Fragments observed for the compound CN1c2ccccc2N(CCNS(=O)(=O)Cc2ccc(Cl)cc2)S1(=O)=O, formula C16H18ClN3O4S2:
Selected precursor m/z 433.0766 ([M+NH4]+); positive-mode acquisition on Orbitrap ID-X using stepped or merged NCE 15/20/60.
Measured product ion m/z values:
[120.0678,11%] C7H8N2+; [125.0148,100%] C7H6Cl+; [135.0912,67%] C8H11N2+; [154.0416,8%]; [352.0873,81%] C16H19ClN3O2S+
